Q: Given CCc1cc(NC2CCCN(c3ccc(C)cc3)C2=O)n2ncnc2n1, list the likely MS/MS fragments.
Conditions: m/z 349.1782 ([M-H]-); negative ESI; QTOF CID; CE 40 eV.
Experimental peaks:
106.0662	75
120.0578	4
132.0441	10
134.0754	10
147.0679	72
162.0793	100
187.1017	8
202.1093	70
214.1103	25
321.1728	4
321.1828	30
349.1773	22
